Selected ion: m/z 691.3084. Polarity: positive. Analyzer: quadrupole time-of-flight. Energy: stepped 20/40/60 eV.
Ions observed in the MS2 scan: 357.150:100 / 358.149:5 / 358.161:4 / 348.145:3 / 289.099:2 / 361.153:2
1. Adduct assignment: [2M+Na]+
2. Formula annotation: C17H20F2N4O
3. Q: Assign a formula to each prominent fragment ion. 357.150 C17H20F2N4NaO+
4. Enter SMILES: CCc1nnc(N2CC(O)CC2c2ccc(F)c(F)c2)nc1CC
